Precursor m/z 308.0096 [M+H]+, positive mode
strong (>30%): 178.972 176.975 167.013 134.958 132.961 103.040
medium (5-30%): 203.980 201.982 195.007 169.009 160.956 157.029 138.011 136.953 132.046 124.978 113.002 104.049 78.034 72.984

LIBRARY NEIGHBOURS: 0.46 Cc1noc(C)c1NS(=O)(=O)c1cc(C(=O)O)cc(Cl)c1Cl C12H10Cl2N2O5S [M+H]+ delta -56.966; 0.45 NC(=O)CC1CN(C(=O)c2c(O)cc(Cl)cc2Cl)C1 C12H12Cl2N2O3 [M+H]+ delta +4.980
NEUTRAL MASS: 307.0014
FORMULA: C11H11Cl2NO5
FRAGMENTS: 160.956 C6H3Cl2O+, 132.961 C5H3Cl2+, 103.040 C4H7O3+
SMILES: COC(C)(C(=O)O)C(=O)Nc1cc(Cl)c(O)c(Cl)c1
INSTRUMENT: Bruker timsTOF Pro 2
COLLISION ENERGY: 60 eV
CCS: 167.8
